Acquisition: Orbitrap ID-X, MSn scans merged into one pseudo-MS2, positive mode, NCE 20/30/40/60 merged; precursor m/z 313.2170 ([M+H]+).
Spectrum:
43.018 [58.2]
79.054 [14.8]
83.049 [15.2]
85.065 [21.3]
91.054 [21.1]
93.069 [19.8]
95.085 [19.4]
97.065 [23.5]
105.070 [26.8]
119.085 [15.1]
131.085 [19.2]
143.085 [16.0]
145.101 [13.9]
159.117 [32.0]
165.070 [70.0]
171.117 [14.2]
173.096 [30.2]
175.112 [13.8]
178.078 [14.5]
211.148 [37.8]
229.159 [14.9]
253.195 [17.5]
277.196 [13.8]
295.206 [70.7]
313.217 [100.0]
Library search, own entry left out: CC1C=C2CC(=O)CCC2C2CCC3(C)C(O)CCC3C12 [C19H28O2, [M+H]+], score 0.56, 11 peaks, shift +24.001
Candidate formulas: C16H31F3S (-0.4 ppm), C13H30ClFN4O (+1.6 ppm), C12H30FN4O2P (+2.2 ppm), C21H28O2 (+2.5 ppm), C15H30F2O4 (-4.8 ppm); 9 CHNOPSFCl formulas within 5 ppm
Which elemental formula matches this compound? C21H28O2
Assign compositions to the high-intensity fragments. 295.206 C21H27O+; 211.148 C16H19+; 173.096 C12H13O+; 159.117 C12H15+; 105.070 C8H9+; 97.065 C6H9O+; 85.065 C5H9O+; 43.018 C2H3O+
So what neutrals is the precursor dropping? H2O (water) to 295.206
What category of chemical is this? Lipids and lipid-like molecules > Steroids and steroid derivatives > Pregnane steroids
Molecular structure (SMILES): C12(C)CCC(=O)C=C1C=CC1C2CCC2(C)C(C(C)=O)CCC12
Known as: Pregna-4,6-diene-3,20-dione
